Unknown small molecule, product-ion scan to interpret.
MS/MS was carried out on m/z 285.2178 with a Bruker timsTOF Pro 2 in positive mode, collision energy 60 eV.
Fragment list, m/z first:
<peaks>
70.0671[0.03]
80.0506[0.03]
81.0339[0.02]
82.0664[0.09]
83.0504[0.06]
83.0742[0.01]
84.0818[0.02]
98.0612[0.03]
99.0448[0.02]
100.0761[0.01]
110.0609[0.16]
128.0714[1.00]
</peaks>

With [M+H]+ as the ion type, we get M = 285.2178 - 1.0073 = 284.2105.
Neutral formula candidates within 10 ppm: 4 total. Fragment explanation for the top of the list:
C15H28N2O3 +1.9 ppm, 100%
C13H25FN6 -6.9 ppm, 15%
C8H25FN8O2 +7.3 ppm, 13%
C15H28F4 -7.7 ppm, 0%
Assigning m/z 128.0714 as C6H10NO2+ works for C15H28N2O3; the same peak has no subformula in C13H25FN6.
Formula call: C15H28N2O3 | +1.9 ppm | RDBE 3
Diagnostic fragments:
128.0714 C6H10NO2+, loss of C9H19NO
110.0609 C6H8NO+, loss of C9H21NO2
98.0612 C5H8NO+, loss of C10H21NO2
83.0504 C5H7O+, loss of C10H22N2O2
82.0664 C5H8N+, loss of C10H21NO3
80.0506 C5H6N+, loss of C10H23NO3
70.0671 C4H8N+, loss of C11H21NO3; pyrrolinium (proline/pyrrolidine immonium)
Putative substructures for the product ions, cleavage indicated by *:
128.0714 *CN1CCC(C(=O)O)C1
82.0664 *CN1CCC(*)C1
80.0506 *CN1CCC(*)C1
These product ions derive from CC(C)CN(CC(C)C)C(=O)CN1CCC(C(=O)O)C1, molecular formula C15H28N2O3.
